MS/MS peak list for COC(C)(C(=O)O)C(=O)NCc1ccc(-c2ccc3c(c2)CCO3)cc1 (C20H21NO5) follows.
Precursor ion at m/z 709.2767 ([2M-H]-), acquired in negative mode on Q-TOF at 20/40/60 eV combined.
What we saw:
m=195.081 i=11 = C14H11O-
m=222.092 i=4 = C15H12NO-
m=266.120 i=7 = C17H16NO2-
m=294.115 i=31 = C18H16NO3-
m=310.146 i=70 = C19H20NO3-
m=354.134 i=100 = C20H20NO5-
Collision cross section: 260.7
